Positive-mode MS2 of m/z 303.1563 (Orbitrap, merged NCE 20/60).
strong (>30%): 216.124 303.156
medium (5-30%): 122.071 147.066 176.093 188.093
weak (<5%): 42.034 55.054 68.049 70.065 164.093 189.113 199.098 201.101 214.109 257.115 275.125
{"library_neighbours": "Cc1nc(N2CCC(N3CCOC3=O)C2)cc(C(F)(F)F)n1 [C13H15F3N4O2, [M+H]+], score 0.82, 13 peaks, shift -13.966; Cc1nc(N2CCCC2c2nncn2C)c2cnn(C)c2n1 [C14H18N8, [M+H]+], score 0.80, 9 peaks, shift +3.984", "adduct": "[M+H]+", "neutral_mass": "302.1491", "formula": "C14H18N6O2", "diagnostic_ions": "70.065 = pyrrolinium (proline/pyrrolidine immonium)", "smiles": "Cc1nc(N2CCC(N3CCOC3=O)C2)c2cnn(C)c2n1"}
